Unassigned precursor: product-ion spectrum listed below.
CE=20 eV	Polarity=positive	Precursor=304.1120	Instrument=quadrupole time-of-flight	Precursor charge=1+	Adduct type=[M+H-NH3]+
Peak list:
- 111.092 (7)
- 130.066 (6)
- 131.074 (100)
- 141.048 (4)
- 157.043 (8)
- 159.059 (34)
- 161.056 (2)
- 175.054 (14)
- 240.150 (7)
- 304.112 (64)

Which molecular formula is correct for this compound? C15H20N4O2S. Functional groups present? primary amine, sulfonamide, benzene ring, imidazole. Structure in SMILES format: NC1c2ccccc2CC1NS(=O)(=O)c1cn(CC)c(C)n1.
